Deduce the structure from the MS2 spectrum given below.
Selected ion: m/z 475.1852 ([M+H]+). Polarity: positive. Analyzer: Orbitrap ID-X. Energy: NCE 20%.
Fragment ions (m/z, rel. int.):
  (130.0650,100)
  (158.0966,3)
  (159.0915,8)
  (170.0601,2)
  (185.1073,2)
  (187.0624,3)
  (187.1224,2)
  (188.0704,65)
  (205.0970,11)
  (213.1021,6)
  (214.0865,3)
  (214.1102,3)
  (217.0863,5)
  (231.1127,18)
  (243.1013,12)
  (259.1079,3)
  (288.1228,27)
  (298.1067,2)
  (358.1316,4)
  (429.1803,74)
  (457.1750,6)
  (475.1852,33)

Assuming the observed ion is [M+H]+, M is 475.1852 - 1.0073 = 474.1779 Da.
Neutral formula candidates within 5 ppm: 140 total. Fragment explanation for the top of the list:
C21H27N6O5P -0.3 ppm, 100%
C22H27ClN6O4 -0.6 ppm, 100%
C20H23FN8O5 +0.8 ppm, 100%
C27H26N2O6 -2.5 ppm, 100%
Tie-break: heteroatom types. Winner C27H26N2O6 (-2.5 ppm, RDBE 16); runner-up C21H27N6O5P needs more element kinds.
Formulas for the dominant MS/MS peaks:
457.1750 C27H25N2O5+, loss of water (H2O)
429.1803 C26H25N2O4+, loss of formic acid (or H2O + CO) (CH2O2)
288.1228 C16H18NO4+, loss of C11H9NO2
243.1013 C15H15O3+, loss of C12H12N2O3
231.1127 C13H15N2O2+, loss of C14H12O4
205.0970 C11H13N2O2+, loss of C16H14O4
188.0704 C11H10NO2+, loss of C16H17NO4
159.0915 C10H11N2+, loss of C17H16O6; tryptophan immonium
130.0650 C9H8N+, loss of C18H19NO6; indolylmethyl (quinolinium)
Assign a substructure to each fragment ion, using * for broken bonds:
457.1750 *C(=O)C(Cc1c[nH]c2ccccc12)NC(=O)C(C)Oc1ccc2c3c(c(=O)oc2c1)CCCC3
429.1803 *C(Cc1c[nH]c2ccccc12)NC(=O)C(C)Oc1ccc2c3c(c(=O)oc2c1)CCCC3
288.1228 *NC(=O)C(C)Oc1ccc2c3c(c(=O)oc2c1)CCCC3
243.1013 *C(C)Oc1ccc2c3c(c(=O)oc2c1)CCCC3
Confirmed: c1(CC(NC(=O)C(C)Oc2ccc3c4c(c(=O)oc3c2)CCCC4)C(=O)O)c[nH]c2ccccc12 (C27H26N2O6).
Based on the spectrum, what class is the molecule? Carboxylic acids and derivatives
